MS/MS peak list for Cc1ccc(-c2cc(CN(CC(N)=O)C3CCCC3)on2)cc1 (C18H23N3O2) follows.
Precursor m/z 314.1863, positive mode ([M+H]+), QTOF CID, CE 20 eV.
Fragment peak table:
{201.1027, 100%} / {246.1241, 57%} / {269.1658, 53%} / {314.1873, 40%} / {229.0980, 33%} / {144.0816, 11%} / {172.0766, 9%} / {155.1185, 7%} / {129.0661, 2%} / {146.0965, 2%}
